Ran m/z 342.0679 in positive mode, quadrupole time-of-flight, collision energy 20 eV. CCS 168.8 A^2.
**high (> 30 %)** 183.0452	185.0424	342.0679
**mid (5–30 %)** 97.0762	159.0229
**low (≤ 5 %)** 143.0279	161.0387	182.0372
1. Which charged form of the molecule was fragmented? [M+H]+
2. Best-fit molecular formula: C14H16ClN3O3S
3. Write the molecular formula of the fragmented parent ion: C14H17ClN3O3S+
4. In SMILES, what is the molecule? Cc1nc(S(=O)(=O)N2CC(C)Oc3c(Cl)cccc32)cn1C
5. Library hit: 8-chloro-4-[(1,2-dimethyl-1H-imidazol-4-yl)sulfonyl]-2-methyl-3,4-dihydro-2H-1,4-benzoxazine
